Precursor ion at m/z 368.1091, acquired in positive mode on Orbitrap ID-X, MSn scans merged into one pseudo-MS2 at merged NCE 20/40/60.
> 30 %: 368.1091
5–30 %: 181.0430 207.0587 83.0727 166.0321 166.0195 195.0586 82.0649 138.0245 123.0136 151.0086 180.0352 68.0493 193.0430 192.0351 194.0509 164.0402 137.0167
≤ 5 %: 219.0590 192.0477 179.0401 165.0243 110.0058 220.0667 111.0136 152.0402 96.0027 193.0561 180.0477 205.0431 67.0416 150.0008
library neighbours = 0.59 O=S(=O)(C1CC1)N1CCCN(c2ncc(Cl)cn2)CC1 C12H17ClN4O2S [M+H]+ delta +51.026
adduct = [M+H]+
neutral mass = 367.1024
formula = C16H21N3O3S2
fragments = 207.0587 C10H11N2OS+; 195.0586 C9H11N2OS+; 181.0430 C8H9N2OS+; 166.0321 C8H8NOS+; 166.0195 C7H6N2OS+; 138.0245 C6H6N2S+; 83.0727 C5H9N+; 82.0649 C5H8N+
groups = methoxy, sulfonamide, benzene ring, thiazole
smiles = COc1ccc2sc(N3CCCN(S(=O)(=O)C4CC4)CC3)nc2c1
